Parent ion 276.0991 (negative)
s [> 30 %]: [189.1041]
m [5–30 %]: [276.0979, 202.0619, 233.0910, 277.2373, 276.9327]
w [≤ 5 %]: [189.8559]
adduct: [M-H]-
neutral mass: 277.1063
candidate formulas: C13H15N3O4 (+0.4 ppm), C11H20NO5P (-5.5 ppm), C11H12FN7O (-8.5 ppm); 21 CHNOPSFCl formulas within 10 ppm
formula: C13H15N3O4
smiles: O=C(NC1CCN(C(N)=O)C1)c1cccc(C(=O)O)c1
instrument: Bruker timsTOF Pro 2
collision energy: 20 eV
ccs: 171.4
